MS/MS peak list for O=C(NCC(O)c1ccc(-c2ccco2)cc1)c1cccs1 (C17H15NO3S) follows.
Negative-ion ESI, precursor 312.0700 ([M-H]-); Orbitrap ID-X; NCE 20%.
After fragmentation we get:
41.998 76 CNO-
82.995 10 C4H3S-
143.049 10 C10H7O-
168.012 20 C7H6NO2S-
187.039 19
200.071 40 C12H10NO2-
228.066 94 C13H10NO3-
312.069 100 C17H14NO3S-
